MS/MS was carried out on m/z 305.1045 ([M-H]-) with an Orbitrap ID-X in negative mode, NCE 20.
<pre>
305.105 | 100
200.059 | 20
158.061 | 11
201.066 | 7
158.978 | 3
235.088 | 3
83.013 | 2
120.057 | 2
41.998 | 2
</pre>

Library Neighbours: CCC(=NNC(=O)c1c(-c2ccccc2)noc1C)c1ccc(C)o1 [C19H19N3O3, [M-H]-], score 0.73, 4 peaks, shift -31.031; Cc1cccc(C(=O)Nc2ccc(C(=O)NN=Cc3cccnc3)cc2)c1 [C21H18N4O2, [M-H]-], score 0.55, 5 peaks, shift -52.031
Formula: C17H14N4O2
Fragments: 201.066 C11H9N2O2-, 200.059 C11H8N2O2-, 158.061 C10H8NO-
Smiles: Cc1onc(-c2ccccc2)c1C(=O)NN=Cc1ccncc1
